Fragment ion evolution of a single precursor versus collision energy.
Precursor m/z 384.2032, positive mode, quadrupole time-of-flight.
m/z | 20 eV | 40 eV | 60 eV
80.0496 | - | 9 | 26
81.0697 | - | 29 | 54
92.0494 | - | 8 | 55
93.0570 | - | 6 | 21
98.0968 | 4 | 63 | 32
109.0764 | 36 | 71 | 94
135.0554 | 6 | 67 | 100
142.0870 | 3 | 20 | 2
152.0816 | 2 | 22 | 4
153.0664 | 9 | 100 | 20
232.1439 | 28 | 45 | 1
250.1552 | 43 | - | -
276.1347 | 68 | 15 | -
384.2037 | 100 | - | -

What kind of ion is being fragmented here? [M+NH4]+. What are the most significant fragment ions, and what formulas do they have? 276.1347 C14H18N3O3+, 250.1552 C13H20N3O2+, 232.1439 C13H18N3O+, 153.0664 C7H9N2O2+, 135.0554 C7H7N2O+, 109.0764 C6H9N2+, 93.0570 C6H7N+, 92.0494 C6H6N+. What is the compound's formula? C20H22N4O3. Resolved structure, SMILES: CC(=O)Nc1ccc(CNC(=O)C2CC(=O)N(C)C2c2cccnc2)cc1.
